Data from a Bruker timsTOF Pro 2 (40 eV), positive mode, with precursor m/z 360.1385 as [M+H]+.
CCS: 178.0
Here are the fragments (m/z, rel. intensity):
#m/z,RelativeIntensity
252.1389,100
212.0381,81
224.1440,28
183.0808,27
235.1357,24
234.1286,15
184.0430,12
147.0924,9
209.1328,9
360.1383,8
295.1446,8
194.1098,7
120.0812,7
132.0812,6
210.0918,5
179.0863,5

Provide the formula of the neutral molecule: C18H21N3O3S
Single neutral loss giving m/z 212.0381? C9H12N2
Structural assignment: Cc1cc(S(N)(=O)=O)cc(C(=O)N2CCCC2c2cccnc2)c1C
